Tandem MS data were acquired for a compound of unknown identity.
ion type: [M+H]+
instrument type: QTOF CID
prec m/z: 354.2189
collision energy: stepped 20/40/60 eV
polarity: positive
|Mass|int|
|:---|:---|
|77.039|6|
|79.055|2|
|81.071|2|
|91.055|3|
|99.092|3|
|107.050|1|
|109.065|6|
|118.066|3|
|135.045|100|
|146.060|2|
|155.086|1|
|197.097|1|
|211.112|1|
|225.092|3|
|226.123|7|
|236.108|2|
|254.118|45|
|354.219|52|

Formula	C21H27N3O2
Groups	amide; tertiary amine; benzene ring; piperazine; furan
Smiles	o1cc2c(c1C(=O)NCc1ccc(CN3CCN(C)CC3)cc1)CCC2
